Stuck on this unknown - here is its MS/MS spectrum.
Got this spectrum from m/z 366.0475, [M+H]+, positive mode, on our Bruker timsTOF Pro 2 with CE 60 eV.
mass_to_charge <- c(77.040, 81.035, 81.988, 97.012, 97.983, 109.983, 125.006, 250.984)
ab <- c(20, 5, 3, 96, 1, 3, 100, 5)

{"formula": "C16H15NO5S2", "smiles": "c1(S(=O)(=O)c2ccccc2)ccc(C(=O)N2CCC(C(=O)O)C2)s1", "name": "1-[5-(benzenesulfonyl)thiophene-2-carbonyl]pyrrolidine-3-carboxylic acid"}
